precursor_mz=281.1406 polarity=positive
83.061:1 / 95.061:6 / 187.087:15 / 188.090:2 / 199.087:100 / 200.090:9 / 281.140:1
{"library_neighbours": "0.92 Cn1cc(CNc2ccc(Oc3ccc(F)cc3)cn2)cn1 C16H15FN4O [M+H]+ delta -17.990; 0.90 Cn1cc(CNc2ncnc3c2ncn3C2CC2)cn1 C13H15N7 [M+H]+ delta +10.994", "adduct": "[M+H]+", "formula": "C16H16N4O", "precursor_ion": "C16H17N4O+", "name": "N-[(3-methyl-1H-pyrazol-4-yl)methyl]-5-phenoxypyridin-2-amine", "smiles": "Cc1n[nH]cc1CNc1ccc(Oc2ccccc2)cn1", "instrument": "Bruker timsTOF Pro 2", "collision_energy": "20 eV", "ccs": "169.7"}
